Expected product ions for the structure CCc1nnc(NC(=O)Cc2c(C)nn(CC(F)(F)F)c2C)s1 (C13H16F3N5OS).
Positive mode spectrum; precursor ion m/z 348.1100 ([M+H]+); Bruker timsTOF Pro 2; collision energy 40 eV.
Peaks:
75.0019 4
113.0174 3
124.0375 6
130.0439 53
150.0537 3
191.0798 100
219.0748 57
Ion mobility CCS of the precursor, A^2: 177.8
